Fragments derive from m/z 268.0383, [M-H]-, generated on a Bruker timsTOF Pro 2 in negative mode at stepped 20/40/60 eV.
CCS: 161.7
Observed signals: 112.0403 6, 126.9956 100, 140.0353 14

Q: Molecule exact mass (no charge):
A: 269.0455
Q: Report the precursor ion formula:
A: C12H11ClNO4-
Q: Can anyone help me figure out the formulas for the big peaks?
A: 140.0353 C6H6NO3-, 126.9956 C6H4ClO-, 112.0403 C5H6NO2-
Q: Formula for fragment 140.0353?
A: C6H6NO3-
Q: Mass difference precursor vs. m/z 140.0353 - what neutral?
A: C6H5ClO
Q: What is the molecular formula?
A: C12H12ClNO4
Q: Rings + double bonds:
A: 7
Q: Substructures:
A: carboxylic acid, amide, benzene ring, aryl chloride
Q: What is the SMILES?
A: O=C(COc1ccccc1Cl)NC1(C(=O)O)CC1
